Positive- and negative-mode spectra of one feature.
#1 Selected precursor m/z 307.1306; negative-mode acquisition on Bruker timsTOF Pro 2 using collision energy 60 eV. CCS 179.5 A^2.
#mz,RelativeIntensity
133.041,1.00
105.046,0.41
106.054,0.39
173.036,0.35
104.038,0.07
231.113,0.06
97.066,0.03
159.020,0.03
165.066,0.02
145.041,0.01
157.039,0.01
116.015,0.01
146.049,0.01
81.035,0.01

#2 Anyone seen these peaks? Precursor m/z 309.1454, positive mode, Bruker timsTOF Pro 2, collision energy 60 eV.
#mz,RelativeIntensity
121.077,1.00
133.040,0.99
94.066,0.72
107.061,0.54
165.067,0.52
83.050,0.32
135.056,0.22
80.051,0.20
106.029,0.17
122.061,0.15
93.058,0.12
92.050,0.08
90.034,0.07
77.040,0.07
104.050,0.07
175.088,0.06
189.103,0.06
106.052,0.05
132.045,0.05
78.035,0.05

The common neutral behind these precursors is 308.1379 from 307.1306 as [M-H]-; 308.1381 from 309.1454 as [M+H]+.
Candidate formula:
C15H20N2O5
For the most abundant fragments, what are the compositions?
from the [M-H]- precursor, 173.036 C9H5N2O2-, 133.041 C7H5N2O-, 106.054 C6H6N2-, 105.046 C6H5N2-, 104.038 C6H4N2-
Identify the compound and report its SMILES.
COC(=O)Nc1ccc(NC(=O)CC(C)(C)CC(=O)O)cc1
Name:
4-({4-[(methoxycarbonyl)amino]phenyl}carbamoyl)-3,3-dimethylbutanoic acid
